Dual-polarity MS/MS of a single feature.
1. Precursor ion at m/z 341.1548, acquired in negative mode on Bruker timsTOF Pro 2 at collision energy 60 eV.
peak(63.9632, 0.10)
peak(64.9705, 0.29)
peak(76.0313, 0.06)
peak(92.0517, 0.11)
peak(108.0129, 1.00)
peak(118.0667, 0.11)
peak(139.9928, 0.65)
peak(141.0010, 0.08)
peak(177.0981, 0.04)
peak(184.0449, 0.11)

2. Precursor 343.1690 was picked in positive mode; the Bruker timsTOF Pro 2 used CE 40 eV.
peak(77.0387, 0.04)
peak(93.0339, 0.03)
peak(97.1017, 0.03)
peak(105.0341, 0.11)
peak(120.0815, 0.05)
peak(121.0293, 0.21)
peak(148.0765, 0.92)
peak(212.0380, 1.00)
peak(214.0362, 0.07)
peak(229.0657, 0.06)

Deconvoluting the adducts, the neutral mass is 342.1621 from 341.1548 as [M-H]-; 342.1617 from 343.1690 as [M+H]+.
Which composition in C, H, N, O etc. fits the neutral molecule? C16H26N2O4S. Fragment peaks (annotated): from the [M+H]+ precursor, 229.0657 C9H13N2O3S+; 212.0380 C9H10NO3S+; 148.0765 C9H10NO+; 120.0815 C8H10N+; 105.0341 C7H5O+. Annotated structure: CCNS(=O)(=O)c1ccc(C(=O)NCC(O)CC(C)(C)C)cc1.
